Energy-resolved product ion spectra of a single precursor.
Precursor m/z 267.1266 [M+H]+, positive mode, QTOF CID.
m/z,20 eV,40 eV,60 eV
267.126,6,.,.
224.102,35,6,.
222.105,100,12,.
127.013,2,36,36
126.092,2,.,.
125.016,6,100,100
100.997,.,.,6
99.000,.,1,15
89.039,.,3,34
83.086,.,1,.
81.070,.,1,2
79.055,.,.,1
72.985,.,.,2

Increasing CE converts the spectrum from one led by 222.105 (C13H17ClN+) to one led by 125.016 (C7H6Cl+).
Empirical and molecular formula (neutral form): C14H19ClN2O. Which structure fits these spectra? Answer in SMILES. NC(=O)C1(NCc2cccc(Cl)c2)CCCCC1.
